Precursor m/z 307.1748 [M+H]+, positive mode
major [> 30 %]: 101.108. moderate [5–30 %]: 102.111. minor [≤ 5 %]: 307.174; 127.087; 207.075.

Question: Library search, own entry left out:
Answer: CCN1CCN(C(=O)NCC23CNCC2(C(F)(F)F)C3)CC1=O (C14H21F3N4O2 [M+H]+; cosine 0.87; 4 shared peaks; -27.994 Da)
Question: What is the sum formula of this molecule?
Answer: C13H21F3N4O
Question: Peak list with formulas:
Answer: 101.108 C5H13N2+
Question: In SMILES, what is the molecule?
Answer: CN1CCN(C(=O)NCC23CNCC2(C(F)(F)F)C3)CC1
Question: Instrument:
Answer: Bruker timsTOF Pro 2
Question: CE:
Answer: 20 eV
Question: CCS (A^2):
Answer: 165.4
